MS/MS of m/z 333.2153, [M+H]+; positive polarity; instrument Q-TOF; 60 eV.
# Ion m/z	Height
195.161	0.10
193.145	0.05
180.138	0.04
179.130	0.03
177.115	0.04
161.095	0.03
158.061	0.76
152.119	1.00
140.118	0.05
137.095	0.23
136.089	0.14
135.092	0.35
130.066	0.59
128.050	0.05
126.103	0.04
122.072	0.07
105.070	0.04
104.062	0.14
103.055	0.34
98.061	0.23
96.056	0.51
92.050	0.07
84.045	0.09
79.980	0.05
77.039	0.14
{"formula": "C15H24N8O", "smiles": "CC(C)(C)c1n[nH]c(C2CN(Cc3nnnn3C3CC3)CCO2)n1", "name": "2-(3-tert-butyl-1H-1,2,4-triazol-5-yl)-4-[(1-cyclopropyl-1H-1,2,3,4-tetrazol-5-yl)methyl]morpholine"}
